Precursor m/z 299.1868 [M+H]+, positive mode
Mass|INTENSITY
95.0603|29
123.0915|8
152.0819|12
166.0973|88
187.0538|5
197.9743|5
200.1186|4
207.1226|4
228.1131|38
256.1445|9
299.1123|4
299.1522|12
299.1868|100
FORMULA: C17H22N4O
SMILES: Cc1cc(C(=O)N2CCN(C)C(Cc3ccccc3)C2)n[nH]1
INSTRUMENT: Orbitrap ID-X
COLLISION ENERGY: NCE 20%
